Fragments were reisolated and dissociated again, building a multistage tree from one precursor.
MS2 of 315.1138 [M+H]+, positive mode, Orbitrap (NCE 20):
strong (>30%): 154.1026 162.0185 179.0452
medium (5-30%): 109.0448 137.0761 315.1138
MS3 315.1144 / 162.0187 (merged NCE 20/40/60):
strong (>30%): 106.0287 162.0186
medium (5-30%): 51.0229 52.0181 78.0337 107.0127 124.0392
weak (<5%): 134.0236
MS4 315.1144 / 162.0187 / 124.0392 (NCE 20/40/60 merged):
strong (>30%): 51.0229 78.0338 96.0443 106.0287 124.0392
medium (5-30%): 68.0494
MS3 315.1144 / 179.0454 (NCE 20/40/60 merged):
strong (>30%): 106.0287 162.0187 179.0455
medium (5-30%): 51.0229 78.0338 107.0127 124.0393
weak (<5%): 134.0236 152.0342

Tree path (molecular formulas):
C17H16FN2O3+, minus C9H12FN gives C8H4NO3+
C17H16FN2O3+, minus C9H9F gives C8H7N2O3+
Candidate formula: C17H15FN2O3
Structure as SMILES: CC(CNC(=O)c1cccc2[nH]c(=O)oc12)c1cccc(F)c1
